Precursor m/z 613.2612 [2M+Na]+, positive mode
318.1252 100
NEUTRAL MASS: 295.1354
FORMULA: C14H21N3O2S
INSTRUMENT: Bruker timsTOF Pro 2
COLLISION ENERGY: 20 eV
CCS: 234.8
